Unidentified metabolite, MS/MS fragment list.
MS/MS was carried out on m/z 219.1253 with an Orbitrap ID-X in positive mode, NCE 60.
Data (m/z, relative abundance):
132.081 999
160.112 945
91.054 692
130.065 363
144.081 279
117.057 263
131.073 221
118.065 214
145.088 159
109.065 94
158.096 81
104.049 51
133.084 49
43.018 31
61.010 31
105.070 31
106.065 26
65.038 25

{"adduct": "[M]+", "formula": "C13H17NO2", "smiles": "CC(CC(=O)O)N1CCCc2ccccc21"}
